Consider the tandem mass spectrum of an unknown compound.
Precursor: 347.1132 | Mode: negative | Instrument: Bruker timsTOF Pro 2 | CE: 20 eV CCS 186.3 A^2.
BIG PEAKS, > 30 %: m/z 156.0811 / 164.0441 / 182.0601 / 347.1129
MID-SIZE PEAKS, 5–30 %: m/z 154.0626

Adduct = [M-H]-
Formula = C17H15F3N4O
Smiles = O=C(NCc1ccc2ccccc2c1)Nc1cnn(CC(F)(F)F)c1
